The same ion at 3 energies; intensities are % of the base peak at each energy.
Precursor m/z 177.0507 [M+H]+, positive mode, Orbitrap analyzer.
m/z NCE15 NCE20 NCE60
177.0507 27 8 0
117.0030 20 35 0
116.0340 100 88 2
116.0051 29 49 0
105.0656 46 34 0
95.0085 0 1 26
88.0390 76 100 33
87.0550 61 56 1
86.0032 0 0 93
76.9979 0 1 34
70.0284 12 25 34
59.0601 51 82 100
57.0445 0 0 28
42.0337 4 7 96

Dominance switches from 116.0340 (C4H6NO3+) to 59.0601 (C2H7N2+) across the collision energy range.
What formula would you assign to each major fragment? 116.0340 C4H6NO3+; 105.0656 C3H9N2O2+; 88.0390 C3H6NO2+; 87.0550 C3H7N2O+; 70.0284 C3H4NO+; 59.0601 C2H7N2+; 57.0445 C2H5N2+; 42.0337 C2H4N+
From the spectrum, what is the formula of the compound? C5H8N2O5
Which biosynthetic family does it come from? Amino acids and Peptides; Small peptides; Aminoacids
Library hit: Dencichin
Annotated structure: NC(CNC(=O)C(=O)O)C(=O)O
